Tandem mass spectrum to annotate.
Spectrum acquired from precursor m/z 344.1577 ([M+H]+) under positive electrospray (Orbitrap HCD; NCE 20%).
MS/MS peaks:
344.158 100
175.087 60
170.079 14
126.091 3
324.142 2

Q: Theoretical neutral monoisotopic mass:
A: 343.1508
Q: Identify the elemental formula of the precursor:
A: C16H21F3N3O2+
Q: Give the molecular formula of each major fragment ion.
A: 175.087 C10H11N2O+; 170.079 C6H11F3NO+
Q: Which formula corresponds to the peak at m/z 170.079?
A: C6H11F3NO+
Q: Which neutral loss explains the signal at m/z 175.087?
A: C6H10F3NO
Q: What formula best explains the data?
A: C16H20F3N3O2
Q: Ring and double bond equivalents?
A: 7
Q: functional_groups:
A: alcohol, urea, pyridine, piperidine, trifluoromethyl
Q: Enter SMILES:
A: O=C(Nc1ccc(C2CCC2)cn1)N1CCC(O)(C(F)(F)F)CC1
